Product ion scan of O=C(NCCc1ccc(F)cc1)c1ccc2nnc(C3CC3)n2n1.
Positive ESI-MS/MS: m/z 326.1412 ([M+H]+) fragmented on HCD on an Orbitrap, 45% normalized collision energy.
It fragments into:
# dominant (30-100%)
103.0541; 123.0603; 161.0822
# minor (0-5%)
56.0494; 79.0290; 83.0603; 105.0446; 151.0614; 326.1413
